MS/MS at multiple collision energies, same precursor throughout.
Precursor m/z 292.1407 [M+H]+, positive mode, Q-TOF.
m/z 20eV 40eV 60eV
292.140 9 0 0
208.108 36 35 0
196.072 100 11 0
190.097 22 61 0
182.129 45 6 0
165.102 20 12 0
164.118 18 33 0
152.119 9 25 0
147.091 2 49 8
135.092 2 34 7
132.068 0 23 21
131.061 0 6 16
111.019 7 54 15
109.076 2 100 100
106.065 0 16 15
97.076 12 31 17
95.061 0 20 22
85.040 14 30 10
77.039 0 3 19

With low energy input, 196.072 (C8H10N3O3+) is the prominent product ion; with high energy input, 109.076 (C6H9N2+) is.
Question: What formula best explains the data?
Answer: C13H17N5O3
Question: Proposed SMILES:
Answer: Cc1c(C2OCCC2NC(=O)Nc2ccon2)cnn1C
